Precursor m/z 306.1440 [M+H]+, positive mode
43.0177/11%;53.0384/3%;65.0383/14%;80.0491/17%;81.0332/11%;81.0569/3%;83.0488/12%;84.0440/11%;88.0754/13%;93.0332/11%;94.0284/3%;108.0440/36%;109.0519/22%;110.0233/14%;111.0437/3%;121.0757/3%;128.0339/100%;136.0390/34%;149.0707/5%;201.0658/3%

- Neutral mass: 305.1376
- Which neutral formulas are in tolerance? C10H20ClN7O2 (+0.1 ppm), C10H19F4N3O3 (+1.5 ppm), C16H20FN3S (+1.7 ppm), C15H19N3O4 (-2.7 ppm), C15H25ClFNS (-4.3 ppm); 12 CHNOPSFCl formulas within 5 ppm
- What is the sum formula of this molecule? C15H19N3O4
- Present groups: amide; tertiary amine; morpholine; furan
- Molecular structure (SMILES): Cc1cc(C(=O)NCC(c2ccco2)N2CCOCC2)no1
- Which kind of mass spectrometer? Orbitrap ID-X
- Collision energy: NCE 60
